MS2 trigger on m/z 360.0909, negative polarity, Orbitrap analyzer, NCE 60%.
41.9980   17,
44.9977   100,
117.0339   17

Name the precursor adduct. [M+HCOO]-. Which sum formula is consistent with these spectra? C17H17NO3S. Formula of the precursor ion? C18H18NO5S-. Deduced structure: O=C(Cc1cccs1)NCCC(O)c1cc2ccccc2o1.
